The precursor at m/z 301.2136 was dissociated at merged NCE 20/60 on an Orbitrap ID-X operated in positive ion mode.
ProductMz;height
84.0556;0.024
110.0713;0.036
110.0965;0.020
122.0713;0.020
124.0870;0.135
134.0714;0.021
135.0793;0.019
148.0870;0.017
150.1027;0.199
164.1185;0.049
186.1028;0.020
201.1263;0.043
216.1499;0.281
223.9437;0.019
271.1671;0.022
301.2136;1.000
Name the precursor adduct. [M+H]+. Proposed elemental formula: C16H24N6. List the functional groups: aniline nitrogen, piperidine, pyrimidine. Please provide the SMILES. Cn1cnnc1C1CCN(c2nccc(C(C)(C)C)n2)CC1.
